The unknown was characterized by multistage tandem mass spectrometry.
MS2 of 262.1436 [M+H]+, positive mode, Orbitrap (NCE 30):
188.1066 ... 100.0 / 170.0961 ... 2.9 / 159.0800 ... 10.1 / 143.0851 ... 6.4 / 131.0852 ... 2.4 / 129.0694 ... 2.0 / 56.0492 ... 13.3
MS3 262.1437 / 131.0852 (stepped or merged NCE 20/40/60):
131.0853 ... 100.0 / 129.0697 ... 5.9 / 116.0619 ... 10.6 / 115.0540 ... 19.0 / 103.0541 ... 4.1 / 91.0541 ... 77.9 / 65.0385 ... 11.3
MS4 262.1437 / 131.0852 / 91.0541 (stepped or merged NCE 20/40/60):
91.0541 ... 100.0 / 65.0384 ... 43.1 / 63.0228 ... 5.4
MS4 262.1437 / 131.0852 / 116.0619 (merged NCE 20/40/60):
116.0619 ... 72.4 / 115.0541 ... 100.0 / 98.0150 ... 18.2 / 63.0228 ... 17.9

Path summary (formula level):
C15H20NO3+, minus C5H9NO3 gives C10H11+, minus C3H4 gives C7H7+
C15H20NO3+, minus C5H9NO3 gives C10H11+, minus CH3 gives C9H8+
Formula	C15H19NO3
Smiles	CCOC(=O)CN1C(=O)CC(c2ccccc2)C1C
